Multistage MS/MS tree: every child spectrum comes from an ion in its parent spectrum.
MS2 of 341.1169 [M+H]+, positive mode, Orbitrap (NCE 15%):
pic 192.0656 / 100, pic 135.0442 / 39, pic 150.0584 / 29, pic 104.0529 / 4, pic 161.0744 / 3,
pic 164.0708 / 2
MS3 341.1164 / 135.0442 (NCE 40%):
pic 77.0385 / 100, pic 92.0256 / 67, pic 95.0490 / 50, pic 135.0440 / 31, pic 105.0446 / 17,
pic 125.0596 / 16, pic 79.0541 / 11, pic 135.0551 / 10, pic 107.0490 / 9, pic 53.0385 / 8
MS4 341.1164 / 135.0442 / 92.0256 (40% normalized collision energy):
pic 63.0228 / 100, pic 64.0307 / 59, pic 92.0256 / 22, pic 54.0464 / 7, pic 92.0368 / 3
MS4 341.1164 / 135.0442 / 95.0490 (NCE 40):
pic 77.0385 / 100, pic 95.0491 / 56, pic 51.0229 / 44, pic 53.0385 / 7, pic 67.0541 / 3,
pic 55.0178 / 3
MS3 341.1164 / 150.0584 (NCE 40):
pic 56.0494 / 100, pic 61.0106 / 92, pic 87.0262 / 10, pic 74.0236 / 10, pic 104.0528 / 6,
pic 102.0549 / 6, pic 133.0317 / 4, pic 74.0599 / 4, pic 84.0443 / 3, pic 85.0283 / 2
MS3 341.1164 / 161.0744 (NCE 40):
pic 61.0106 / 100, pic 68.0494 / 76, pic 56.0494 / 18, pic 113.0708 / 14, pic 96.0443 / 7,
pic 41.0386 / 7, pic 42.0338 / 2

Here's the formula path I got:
C15H21N2O5S+, minus C7H14N2O3S gives C8H7O2+, minus C2H3O gives C6H4O+
C15H21N2O5S+, minus C7H14N2O3S gives C8H7O2+, minus C2O gives C6H7O+
C15H21N2O5S+, minus C10H9NO3 gives C5H12NO2S+
C15H21N2O5S+, minus C9H8O4 gives C6H13N2OS+
{"formula": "C15H20N2O5S", "smiles": "COc1ccc(C(=O)NCC(=O)NC(CCSC)C(=O)O)cc1"}
